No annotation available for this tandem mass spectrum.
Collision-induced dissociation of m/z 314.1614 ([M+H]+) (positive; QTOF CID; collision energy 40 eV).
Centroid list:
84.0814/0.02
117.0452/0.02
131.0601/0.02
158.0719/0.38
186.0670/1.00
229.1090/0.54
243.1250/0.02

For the [M+H]+ case the neutral comes to 314.1614 - 1.0073 = 313.1541 Da.
Filtering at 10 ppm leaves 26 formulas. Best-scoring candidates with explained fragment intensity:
C16H19N5O2 +0.8 ppm, 100%
C13H20FN5O3 -2.9 ppm, 100%
C11H20ClN9 +3.5 ppm, 81%
C14H18F3N5 +8.6 ppm, 100%
Both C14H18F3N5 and C16H19N5O2 rationalize the MS/MS pattern to the same extent, and the correct formula is C16H19N5O2 (+0.8 ppm, RDBE 10).
Taking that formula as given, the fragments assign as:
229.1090 C12H13N4O+, loss of C4H7NO
186.0670 C10H8N3O+, loss of C6H12N2O
158.0719 C9H8N3+, loss of C7H12N2O2
Structural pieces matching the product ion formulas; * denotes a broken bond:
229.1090 *CCN(*)C(=O)c1ccc(-c2ncn(C)n2)cc1
186.0670 *C(=O)c1ccc(-c2ncn(C)n2)cc1
158.0719 *c1ccc(-c2ncn(C)n2)cc1
It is 3,3-dimethyl-4-[4-(1-methyl-1H-1,2,4-triazol-3-yl)benzoyl]piperazin-2-one, C16H19N5O2; SMILES string N1CCN(C(=O)c2ccc(-c3ncn(C)n3)cc2)C(C)(C)C1=O.
